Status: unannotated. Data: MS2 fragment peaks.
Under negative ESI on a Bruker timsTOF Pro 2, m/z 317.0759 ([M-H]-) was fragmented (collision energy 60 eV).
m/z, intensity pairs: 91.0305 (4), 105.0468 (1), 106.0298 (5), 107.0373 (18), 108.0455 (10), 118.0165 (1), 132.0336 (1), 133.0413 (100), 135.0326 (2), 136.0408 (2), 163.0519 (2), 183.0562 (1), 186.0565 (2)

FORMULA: C13H13F3N2O4
SMILES: C1(C(=O)O)CN(C(=O)c2c[nH]c(=O)cc2C)CC1C(F)(F)F
